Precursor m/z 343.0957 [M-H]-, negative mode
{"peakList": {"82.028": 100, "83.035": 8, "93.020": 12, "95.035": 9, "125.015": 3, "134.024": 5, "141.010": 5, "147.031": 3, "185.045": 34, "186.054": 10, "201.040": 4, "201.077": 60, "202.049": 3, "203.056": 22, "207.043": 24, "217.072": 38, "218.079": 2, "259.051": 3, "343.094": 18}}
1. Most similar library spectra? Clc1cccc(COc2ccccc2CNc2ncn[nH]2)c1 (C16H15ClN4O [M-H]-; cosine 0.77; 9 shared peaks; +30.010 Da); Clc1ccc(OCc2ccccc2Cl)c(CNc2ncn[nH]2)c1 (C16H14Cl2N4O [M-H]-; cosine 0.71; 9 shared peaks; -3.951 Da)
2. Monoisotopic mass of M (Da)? 344.1040
3. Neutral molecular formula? C17H17ClN4O2
4. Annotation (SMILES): COc1cccc(CNc2ncn[nH]2)c1OCc1ccc(Cl)cc1
5. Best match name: N-{2-[(4-chlorobenzyl)oxy]-3-methoxybenzyl}-4H-1,2,4-triazol-3-amine
6. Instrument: Orbitrap ID-X
7. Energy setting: stepped or merged NCE 20/30/60
